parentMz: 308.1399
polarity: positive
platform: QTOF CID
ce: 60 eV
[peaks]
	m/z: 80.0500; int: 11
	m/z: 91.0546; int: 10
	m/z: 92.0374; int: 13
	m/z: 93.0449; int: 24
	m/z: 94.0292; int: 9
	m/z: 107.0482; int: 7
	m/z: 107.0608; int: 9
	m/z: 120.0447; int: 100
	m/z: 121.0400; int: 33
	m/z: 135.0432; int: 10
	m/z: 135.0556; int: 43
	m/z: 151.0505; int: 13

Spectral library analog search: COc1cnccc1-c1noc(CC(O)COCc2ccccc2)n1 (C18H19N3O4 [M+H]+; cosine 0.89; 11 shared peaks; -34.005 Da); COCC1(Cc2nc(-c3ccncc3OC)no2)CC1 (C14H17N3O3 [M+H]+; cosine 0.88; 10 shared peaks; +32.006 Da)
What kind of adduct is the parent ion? [M+H]+
Which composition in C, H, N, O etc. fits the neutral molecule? C18H17N3O2
Precursor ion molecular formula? C18H18N3O2+
Informative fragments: 91.0546 = benzyl/tropylium
Inferred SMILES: C1(Cc2nc(-c3ccncc3OC)no2)CC1c1ccccc1
